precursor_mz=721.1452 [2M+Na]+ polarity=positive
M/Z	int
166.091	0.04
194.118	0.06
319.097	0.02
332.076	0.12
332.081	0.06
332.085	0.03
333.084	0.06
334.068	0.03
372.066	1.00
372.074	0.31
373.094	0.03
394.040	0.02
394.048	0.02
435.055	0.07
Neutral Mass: 349.0796
Formula: C14H17F2NO5S
Groups: carboxylic acid, sulfonamide, benzene ring
Name: rac-(1R,3S)-3-[2-(difluoromethoxy)benzenesulfonamido]cyclohexane-1-carboxylic acid
Smiles: O=C(O)C1CCCC(NS(=O)(=O)c2ccccc2OC(F)F)C1
Instrument: Bruker timsTOF Pro 2
Collision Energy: 40 eV
Ccs: 246.8
